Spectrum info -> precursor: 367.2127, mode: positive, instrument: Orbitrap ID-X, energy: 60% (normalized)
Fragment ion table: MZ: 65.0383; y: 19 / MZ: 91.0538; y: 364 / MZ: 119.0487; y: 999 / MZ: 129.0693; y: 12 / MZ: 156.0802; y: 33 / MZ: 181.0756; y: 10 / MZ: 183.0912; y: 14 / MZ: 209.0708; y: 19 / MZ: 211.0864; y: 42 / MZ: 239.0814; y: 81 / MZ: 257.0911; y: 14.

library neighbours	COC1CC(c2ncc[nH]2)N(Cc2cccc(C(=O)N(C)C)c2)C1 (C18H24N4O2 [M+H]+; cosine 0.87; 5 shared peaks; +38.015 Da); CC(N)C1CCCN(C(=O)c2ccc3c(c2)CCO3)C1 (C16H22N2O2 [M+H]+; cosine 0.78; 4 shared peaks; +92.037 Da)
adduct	[M+H]+
neutral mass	366.2056
candidate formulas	C17H31FO7 (+0.1 ppm), C21H26N4O2 (-0.4 ppm), C18H30ClF3N2 (+1.3 ppm), C13H30N6O4S (+1.4 ppm), C16H26F4N4O (+3.1 ppm); 20 CHNOPSFCl formulas within 5 ppm
formula	C21H26N4O2
fragments	239.0814 C14H11N2O2+; 211.0864 C13H11N2O+; 156.0802 C11H10N+; 119.0487 C8H7O+; 91.0538 C7H7+
diagnostic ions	91.0538 = benzyl/tropylium
rdbe	11
smiles	C1CCCN(C(=O)c2cccc(CNc3ccc(C(=O)NCC)cn3)c2)C1
